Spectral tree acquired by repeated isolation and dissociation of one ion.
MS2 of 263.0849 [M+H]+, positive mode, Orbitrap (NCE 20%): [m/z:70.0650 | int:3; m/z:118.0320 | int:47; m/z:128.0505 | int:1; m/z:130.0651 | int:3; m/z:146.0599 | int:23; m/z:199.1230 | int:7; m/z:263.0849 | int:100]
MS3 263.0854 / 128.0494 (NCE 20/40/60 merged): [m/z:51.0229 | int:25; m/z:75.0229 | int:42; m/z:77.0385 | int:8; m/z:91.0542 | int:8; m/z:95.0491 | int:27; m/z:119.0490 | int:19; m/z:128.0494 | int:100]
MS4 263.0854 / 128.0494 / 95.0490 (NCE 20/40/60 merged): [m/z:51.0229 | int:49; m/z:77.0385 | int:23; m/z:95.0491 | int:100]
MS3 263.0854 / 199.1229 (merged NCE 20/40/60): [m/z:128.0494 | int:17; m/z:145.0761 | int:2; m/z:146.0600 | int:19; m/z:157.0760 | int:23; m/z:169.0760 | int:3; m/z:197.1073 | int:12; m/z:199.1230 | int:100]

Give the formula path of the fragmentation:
C13H15N2O2S+, minus C4H9NO2S gives C9H6N+
Neutral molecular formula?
C13H14N2O2S
Structure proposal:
O=S(=O)(c1ccc2ccccc2n1)N1CCCC1
